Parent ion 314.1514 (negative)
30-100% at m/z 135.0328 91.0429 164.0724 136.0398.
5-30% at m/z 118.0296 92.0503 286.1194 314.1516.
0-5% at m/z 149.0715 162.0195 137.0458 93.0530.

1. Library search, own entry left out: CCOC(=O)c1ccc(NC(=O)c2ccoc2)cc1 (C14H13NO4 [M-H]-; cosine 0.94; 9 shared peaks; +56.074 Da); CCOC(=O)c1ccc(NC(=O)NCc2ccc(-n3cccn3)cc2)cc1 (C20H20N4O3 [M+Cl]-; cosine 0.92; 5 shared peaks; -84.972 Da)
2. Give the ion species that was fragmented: [M-H]-
3. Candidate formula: C17H21N3O3
4. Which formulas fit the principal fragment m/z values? 286.1194 C15H16N3O3-, 164.0724 C9H10NO2-, 149.0715 C8H9N2O-, 135.0328 C7H5NO2-, 118.0296 C7H4NO-, 92.0503 C6H6N-, 91.0429 C6H5N-
5. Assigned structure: c1cc(C(=O)OCC)ccc1NC(=O)Cc1c(C)nn(C)c1C
6. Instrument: Bruker timsTOF Pro 2
7. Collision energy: 40 eV
8. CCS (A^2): 186.9
